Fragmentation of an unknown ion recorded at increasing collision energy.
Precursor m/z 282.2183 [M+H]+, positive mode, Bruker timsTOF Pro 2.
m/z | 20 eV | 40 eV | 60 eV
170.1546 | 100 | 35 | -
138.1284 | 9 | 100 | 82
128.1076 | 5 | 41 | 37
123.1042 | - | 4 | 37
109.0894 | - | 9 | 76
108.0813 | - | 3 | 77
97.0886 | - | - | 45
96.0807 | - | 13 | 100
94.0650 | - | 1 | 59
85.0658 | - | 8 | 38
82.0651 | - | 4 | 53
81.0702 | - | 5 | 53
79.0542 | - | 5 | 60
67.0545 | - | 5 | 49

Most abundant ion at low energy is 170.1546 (C10H20NO+); at high energy it is 96.0807 (C6H10N+).
For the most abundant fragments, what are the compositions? 170.1546 C10H20NO+; 138.1284 C9H16N+; 128.1076 C7H14NO+; 123.1042 C8H13N+; 109.0894 C7H11N+; 108.0813 C7H10N+; 97.0886 C6H11N+; 96.0807 C6H10N+
Molecular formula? C15H27N3O2
Tentative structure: CCCc1noc(CN2CCCC2(CCC)COC)n1
